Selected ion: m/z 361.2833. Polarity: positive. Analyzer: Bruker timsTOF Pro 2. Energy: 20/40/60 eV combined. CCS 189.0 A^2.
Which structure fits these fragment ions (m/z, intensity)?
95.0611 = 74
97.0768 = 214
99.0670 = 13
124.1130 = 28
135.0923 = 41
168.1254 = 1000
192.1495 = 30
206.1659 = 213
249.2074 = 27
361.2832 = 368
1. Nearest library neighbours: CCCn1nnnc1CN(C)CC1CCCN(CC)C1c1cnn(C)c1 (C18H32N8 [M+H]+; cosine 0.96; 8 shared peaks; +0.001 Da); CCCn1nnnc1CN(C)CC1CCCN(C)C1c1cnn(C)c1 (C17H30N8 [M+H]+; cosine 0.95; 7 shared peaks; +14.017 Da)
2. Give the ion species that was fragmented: [M+H]+
3. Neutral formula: C18H32N8
4. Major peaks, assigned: 206.1659 C12H20N3+; 168.1254 C7H14N5+; 97.0768 C5H9N2+
5. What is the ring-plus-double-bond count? 7
6. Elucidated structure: CCN1CCCC(CN(C)Cc2nnnn2C(C)C)C1c1cnn(C)c1
